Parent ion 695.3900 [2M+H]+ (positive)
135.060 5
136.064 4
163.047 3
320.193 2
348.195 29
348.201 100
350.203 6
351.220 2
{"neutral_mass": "347.1897", "formula": "C20H26FNO3", "fragments": "135.060 C9H8F+", "smiles": "CCOC1CC(O)C12CCN(C(=O)C1(c3ccccc3F)CC1)CC2", "instrument": "Bruker timsTOF Pro 2", "collision_energy": "40 eV", "ccs": "265.6"}
